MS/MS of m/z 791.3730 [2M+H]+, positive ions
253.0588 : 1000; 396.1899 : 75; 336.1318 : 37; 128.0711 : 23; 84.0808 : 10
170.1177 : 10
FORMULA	C20H24F3N3O2
GROUPS	amide, benzene ring, piperidine, pyrazole, trifluoromethyl
SMILES	CCCOC1CCCN(C(=O)c2cnn(-c3cccc(C(F)(F)F)c3)c2C)C1
INSTRUMENT	Bruker timsTOF Pro 2
COLLISION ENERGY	60 eV
CCS	273.9
